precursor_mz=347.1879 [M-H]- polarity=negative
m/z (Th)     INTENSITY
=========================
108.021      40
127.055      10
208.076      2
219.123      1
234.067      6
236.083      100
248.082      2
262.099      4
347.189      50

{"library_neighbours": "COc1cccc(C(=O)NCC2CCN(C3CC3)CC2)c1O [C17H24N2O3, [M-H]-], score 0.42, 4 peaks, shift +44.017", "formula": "C21H24N4O", "fragments": "262.099 C16H12N3O-; 236.083 C14H10N3O-; 234.067 C14H8N3O-; 127.055 C10H7-; 108.021 C4H2N3O-", "name": "N-[1-(1-ethylpiperidin-4-yl)-1H-pyrazol-5-yl]naphthalene-2-carboxamide", "smiles": "CCN1CCC(n2nccc2NC(=O)c2ccc3ccccc3c2)CC1", "instrument": "Bruker timsTOF Pro 2", "collision_energy": "40 eV", "ccs": "194.1"}
